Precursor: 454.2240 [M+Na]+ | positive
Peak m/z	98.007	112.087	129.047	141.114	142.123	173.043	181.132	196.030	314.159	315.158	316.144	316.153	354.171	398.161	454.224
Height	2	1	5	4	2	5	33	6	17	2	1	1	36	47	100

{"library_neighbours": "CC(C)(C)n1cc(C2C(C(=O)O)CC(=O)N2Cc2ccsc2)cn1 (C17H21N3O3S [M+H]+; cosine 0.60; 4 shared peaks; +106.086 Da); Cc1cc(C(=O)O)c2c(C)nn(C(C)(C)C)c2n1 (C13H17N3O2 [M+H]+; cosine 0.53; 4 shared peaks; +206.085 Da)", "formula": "C19H31F2N5O4", "precursor_ion": "C19H31F2N5NaO4+", "fragments": "398.161 C15H23F2N5NaO4+; 354.171 C14H23F2N5NaO2+; 181.132 C8H18N2NaO+; 173.043 C6H6N4NaO+", "neutral_losses": "C4H8 (butene) to 398.161, C5H8O2 (a Boc group, as isobutene + CO2) to 354.171", "smiles": "COCC1(CNC(=O)Nc2cn(C)nc2C(F)F)CCN(C(=O)OC(C)(C)C)CC1", "instrument": "Bruker timsTOF Pro 2", "collision_energy": "20/40/60 eV combined", "ccs": "203.4"}
